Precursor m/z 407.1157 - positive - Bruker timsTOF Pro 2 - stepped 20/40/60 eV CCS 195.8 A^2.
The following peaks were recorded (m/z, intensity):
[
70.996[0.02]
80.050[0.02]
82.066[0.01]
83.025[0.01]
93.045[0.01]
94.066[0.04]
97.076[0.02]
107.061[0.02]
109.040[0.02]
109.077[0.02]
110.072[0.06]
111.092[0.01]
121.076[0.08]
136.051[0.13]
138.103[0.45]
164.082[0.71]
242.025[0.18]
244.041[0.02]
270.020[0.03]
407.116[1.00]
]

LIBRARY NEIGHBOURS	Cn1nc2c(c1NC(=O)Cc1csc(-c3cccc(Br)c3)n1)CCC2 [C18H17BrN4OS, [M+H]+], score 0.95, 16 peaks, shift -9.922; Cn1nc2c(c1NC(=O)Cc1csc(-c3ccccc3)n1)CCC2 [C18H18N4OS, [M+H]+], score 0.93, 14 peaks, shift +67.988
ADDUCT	[M+H]+
NEUTRAL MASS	406.1075
FORMULA	C19H17F3N4OS
PRECURSOR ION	C19H18F3N4OS+
GROUPS	amide, benzene ring, pyrazole, thiazole, trifluoromethyl
SMILES	c1(CC(=O)Nc2c3c(nn2C)CCC3)csc(-c2ccc(C(F)(F)F)cc2)n1
NAME	N-{2-methyl-2H,4H,5H,6H-cyclopenta[c]pyrazol-3-yl}-2-{2-[4-(trifluoromethyl)phenyl]-1,3-thiazol-4-yl}acetamide
